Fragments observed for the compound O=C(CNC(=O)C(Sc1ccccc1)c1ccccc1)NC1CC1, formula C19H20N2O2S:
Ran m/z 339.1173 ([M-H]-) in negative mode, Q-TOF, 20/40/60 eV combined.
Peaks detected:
121.012,48[C7H5S-] 122.019,145[C7H6S-] 139.051,658[C6H7N2O2-] 198.050,20[C13H10S-]
199.059,999[C13H11S-]
Collision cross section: 184.7
